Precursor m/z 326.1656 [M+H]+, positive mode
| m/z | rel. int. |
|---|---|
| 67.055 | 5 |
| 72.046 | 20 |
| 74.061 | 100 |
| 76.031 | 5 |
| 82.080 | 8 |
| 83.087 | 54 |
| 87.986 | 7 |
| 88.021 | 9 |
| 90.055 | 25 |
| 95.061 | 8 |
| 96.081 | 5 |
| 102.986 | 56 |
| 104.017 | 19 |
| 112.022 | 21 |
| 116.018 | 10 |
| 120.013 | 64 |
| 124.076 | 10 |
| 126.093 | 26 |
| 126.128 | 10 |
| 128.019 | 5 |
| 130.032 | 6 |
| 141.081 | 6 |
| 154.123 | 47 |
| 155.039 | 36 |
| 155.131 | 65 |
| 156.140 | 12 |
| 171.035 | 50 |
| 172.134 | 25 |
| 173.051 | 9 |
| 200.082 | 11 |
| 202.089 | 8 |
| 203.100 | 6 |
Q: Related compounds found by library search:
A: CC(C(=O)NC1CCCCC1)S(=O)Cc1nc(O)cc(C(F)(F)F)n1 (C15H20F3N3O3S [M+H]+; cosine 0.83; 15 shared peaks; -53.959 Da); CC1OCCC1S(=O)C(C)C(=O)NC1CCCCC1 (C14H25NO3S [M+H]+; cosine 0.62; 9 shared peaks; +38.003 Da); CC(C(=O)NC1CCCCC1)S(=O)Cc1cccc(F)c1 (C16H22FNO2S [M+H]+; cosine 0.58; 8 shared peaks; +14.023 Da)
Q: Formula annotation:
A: C14H23N5O2S
Q: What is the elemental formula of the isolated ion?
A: C14H24N5O2S+
Q: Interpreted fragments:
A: 171.035 C5H7N4OS+; 155.039 C5H7N4S+; 154.123 C9H16NO+; 126.093 C7H12NO+; 120.013 C3H6NO2S+; 102.986 C3H3O2S+; 83.087 C6H11+; 74.061 C3H8NO+
Q: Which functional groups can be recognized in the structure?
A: amide
Q: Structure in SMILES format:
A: CC(C(=O)NC1CCCCC1)S(=O)Cc1nnnn1C1CC1
Q: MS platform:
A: Bruker timsTOF Pro 2
Q: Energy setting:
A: 40 eV
Q: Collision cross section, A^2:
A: 251.3
